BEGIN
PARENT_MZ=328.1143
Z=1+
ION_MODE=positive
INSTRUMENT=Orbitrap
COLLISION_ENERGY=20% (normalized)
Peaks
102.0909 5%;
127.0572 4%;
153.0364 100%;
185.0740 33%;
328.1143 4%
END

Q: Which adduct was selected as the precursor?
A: [M+H]+
Q: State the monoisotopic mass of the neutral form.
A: 327.1075
Q: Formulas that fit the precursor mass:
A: C14H21N3O2S2 (-1.5 ppm), C12H15F2N7S (-2.3 ppm), C10H18FN3O8 (-2.4 ppm), C14H16ClF2N5 (+2.4 ppm); 27 CHNOPSFCl formulas within 5 ppm
Q: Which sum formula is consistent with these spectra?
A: C14H21N3O2S2
Q: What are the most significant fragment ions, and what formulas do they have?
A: 185.0740 C8H13N2OS+, 153.0364 C8H9OS+, 102.0909 C5H12NO+
Q: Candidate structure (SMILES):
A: CCc1c(C(=O)NNC(=S)NCC2CCCO2)csc1C
